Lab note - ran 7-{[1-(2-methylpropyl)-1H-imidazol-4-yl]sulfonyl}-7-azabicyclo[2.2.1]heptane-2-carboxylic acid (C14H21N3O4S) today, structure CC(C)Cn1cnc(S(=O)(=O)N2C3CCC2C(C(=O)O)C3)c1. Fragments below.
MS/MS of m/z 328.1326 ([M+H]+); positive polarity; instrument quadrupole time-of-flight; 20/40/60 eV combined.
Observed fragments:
Large (above 30% of base peak) | 187.054 [C7H11N2O2S+], 204.081 [C7H14N3O2S+], 310.123 [C14H20N3O3S+], 328.133 [C14H22N3O4S+]
Medium (5-30%) | 77.040 [C6H5+], 79.055 [C6H7+], 107.051, 130.991 [C3H3N2O2S+], 205.072, 282.128 [C13H20N3O2S+]
Small (below 5%) | 80.052, 148.018
CCS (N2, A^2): 173.4
